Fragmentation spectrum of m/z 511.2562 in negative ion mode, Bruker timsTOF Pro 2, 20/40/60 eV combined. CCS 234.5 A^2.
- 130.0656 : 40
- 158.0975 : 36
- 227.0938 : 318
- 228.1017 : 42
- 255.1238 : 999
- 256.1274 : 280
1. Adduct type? [2M-H]-
2. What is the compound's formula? C14H16N4O
3. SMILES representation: O=c1nc(CN2CC3(CCC3)c3ccccc32)[nH][nH]1
4. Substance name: 5-({1',2'-dihydrospiro[cyclobutane-1,3'-indol]-1'-yl}methyl)-2,3-dihydro-1H-1,2,4-triazol-3-one
